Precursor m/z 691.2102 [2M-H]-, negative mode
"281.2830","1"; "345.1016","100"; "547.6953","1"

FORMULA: C16H18N4O3S
INSTRUMENT: Bruker timsTOF Pro 2
COLLISION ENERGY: 20 eV
CCS: 254.8
